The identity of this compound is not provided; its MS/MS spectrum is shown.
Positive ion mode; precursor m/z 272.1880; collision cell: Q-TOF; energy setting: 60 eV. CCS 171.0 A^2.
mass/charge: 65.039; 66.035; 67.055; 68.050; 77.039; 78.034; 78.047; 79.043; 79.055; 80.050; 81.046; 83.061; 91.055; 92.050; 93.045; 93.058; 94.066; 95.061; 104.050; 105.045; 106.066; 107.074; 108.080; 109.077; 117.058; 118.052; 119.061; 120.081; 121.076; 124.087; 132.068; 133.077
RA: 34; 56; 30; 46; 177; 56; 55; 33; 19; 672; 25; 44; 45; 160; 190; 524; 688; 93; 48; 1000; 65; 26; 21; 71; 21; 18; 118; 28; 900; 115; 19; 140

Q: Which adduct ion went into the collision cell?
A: [M+H]+
Q: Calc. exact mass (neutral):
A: 271.1797
Q: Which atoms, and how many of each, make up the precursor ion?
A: C15H22N5+
Q: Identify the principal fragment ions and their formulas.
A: 121.076 C7H9N2+, 105.045 C6H5N2+, 93.058 C6H7N+, 93.045 C5H5N2+, 80.050 C5H6N+
Q: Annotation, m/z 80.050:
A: C5H6N+
Q: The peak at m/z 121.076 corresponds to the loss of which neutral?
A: C8H13N3
Q: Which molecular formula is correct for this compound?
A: C15H21N5
Q: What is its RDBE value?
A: 8
Q: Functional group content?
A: aniline nitrogen, pyrazole, pyrimidine
Q: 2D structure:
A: Cc1cc(NCc2c(C3CCC3)cnn2C)nc(C)n1
